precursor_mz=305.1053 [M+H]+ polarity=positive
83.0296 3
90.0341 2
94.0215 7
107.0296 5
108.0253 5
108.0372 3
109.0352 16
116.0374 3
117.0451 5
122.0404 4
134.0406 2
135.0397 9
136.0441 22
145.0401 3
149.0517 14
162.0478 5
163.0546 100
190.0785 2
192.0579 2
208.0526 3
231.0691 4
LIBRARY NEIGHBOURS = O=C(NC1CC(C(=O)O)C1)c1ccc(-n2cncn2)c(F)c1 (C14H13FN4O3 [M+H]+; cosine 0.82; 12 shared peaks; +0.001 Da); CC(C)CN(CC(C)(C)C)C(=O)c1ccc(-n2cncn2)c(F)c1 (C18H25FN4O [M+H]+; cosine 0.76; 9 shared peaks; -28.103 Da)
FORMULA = C14H13FN4O3
FRAGMENTS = 231.0691 C11H8FN4O+, 162.0478 C8H5FN3+, 107.0296 C7H4F+, 94.0215 C6H3F+
SMILES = O=C(O)CN(C(=O)c1ccc(-n2cncn2)c(F)c1)C1CC1
NAME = 2-{N-cyclopropyl-1-[3-fluoro-4-(1H-1,2,4-triazol-1-yl)phenyl]formamido}acetic acid
INSTRUMENT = Bruker timsTOF Pro 2
COLLISION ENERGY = 60 eV
CCS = 176.8
